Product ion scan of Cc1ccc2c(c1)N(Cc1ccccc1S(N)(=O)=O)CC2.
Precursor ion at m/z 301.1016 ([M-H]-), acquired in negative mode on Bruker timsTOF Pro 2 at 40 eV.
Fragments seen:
Abundant at m/z 130.067.
Less abundant at m/z 77.966 92.053 132.081 156.014 170.027 301.101.
Low abundance at m/z 78.973 102.035 141.000 141.004 168.010.
Collision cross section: 175.3
